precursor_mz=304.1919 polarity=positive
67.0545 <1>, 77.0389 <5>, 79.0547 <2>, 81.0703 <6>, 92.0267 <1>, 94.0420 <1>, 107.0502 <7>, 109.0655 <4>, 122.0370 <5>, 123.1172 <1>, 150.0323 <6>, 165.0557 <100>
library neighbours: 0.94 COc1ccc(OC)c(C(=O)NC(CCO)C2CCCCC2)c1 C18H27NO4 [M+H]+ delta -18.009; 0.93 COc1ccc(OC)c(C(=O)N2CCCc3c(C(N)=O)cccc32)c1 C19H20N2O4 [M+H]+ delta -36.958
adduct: [M+H-H2O]+
formula: C18H27NO4
diagnostic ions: 77.0389 = phenyl
smiles: C1CCCC(C(C)(O)CNC(=O)c2cc(OC)ccc2OC)C1
instrument: Bruker timsTOF Pro 2
collision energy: 40 eV
ccs: 176.5
